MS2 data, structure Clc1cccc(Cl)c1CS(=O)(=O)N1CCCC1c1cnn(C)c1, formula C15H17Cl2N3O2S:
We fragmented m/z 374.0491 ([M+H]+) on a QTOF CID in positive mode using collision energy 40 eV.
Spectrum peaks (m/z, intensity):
94.0535;3 = C5H6N2+
95.0610;14 = C5H7N2+
106.0532;4 = C6H6N2+
107.0607;3 = C6H7N2+
108.0561;41 = C5H6N3+
109.0766;8 = C6H9N2+
110.0839;4 = C6H10N2+
122.0721;25 = C6H8N3+
123.0796;50
124.1000;5 = C7H12N2+
133.0768;2 = C8H9N2+
136.0879;10
150.1032;36 = C8H12N3+
158.9769;100 = C7H5Cl2+
228.0346;8
